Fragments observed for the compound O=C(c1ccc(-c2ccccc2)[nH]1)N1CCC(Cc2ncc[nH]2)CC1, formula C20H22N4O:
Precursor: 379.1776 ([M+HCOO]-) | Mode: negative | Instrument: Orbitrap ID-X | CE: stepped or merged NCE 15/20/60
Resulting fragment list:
<peak_mz>333.1722 164.1195 142.0664 44.9979 80.0379 41.9983</peak_mz>
<abundance>100 80 13 6 3 3</abundance>
<ann>"C20H21N4O-" "C9H14N3-" "C10H8N-" "" "C4H4N2-" "CNO-"</ann>
